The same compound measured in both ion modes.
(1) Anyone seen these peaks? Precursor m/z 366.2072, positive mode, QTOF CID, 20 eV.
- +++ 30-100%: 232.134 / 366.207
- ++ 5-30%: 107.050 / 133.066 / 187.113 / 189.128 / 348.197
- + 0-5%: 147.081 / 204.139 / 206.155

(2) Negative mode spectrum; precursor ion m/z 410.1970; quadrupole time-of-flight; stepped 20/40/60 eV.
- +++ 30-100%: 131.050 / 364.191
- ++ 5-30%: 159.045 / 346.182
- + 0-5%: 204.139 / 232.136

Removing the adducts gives 365.1999 from 366.2072 as [M+H]+; 365.1988 from 410.1970 as [M+HCOO]-.
Deduce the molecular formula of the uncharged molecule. C23H27NO3. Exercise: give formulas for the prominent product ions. from the [M+H]+ precursor, 348.197 C23H26NO2+; 232.134 C14H18NO2+; 189.128 C13H17O+; 187.113 C13H15O+; 107.050 C7H7O+. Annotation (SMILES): c1cc(O)ccc1CCC1CCN(C(=O)C2(O)Cc3ccccc3C2)CC1.
